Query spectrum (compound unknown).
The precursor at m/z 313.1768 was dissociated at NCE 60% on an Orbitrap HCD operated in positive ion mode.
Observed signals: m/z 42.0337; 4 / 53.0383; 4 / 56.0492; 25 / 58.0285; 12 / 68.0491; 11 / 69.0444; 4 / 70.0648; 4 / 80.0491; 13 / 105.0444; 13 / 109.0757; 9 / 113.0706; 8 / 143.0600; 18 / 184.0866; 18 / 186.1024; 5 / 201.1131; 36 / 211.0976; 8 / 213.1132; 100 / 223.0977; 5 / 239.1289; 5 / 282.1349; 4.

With [M+H]+ as the ion type, we get M = 313.1768 - 1.0073 = 312.1695.
Filtering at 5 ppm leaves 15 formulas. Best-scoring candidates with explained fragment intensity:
C12H25FN2O6 -0.5 ppm, 53%
C16H20N6O -1.1 ppm, 100%
C11H20F4N6 +3.1 ppm, 63%
C13H29FN2OS2 -3.2 ppm, 55%
C13H21FN6O2 -4.7 ppm, 38%
Peak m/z 58.0285 is consistent with C2H4NO+, a subformula of C16H20N6O but not of C11H20F4N6.
C16H20N6O explains the most fragment signal, so it is taken as the formula (-1.1 ppm, 10 rings plus double bonds).
Top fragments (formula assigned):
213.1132 C12H13N4+, loss of C4H8N2O
201.1131 C11H13N4+, loss of C5H8N2O
184.0866 C11H10N3+, loss of C5H11N3O
143.0600 C9H7N2+, loss of C7H14N4O
105.0444 C6H5N2+, loss of C10H16N4O
80.0491 C5H6N+, loss of C11H15N5O
68.0491 C4H6N+, loss of C12H15N5O
58.0285 C2H4NO+, loss of C14H17N5
56.0492 C3H6N+, loss of C13H15N5O
Fragment-to-structure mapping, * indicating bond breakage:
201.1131 *N(*)c1nc(-c2ccncc2)nc(C)c1C
184.0866 *c1nc(-c2ccncc2)nc(C)c1C
105.0444 *c1nc(*)c(C)c(C)n1
80.0491 *c1ccncc1
This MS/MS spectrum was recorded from c1cc(-c2nc(C)c(C)c(N3CC(NC(=O)NC)C3)n2)ccn1, which has the formula C16H20N6O.
